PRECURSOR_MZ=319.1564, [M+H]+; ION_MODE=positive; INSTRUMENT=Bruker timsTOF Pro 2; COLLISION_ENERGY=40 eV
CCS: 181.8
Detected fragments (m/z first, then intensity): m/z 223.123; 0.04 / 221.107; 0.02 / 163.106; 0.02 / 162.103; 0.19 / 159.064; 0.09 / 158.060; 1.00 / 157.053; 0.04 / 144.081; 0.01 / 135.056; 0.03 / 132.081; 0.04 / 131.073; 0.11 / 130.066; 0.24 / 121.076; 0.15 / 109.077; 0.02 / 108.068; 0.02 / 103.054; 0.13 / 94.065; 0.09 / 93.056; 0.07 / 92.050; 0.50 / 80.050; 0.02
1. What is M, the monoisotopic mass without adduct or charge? 318.1481
2. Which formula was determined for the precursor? C19H19N4O+
3. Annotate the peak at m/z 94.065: C6H8N+
4. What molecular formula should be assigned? C19H18N4O
5. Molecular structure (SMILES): Cc1ccc2cc(C(=O)N(CCC#N)Cc3cccnc3)[nH]c2c1
6. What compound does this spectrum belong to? N-(2-cyanoethyl)-6-methyl-N-[(pyridin-3-yl)methyl]-1H-indole-2-carboxamide
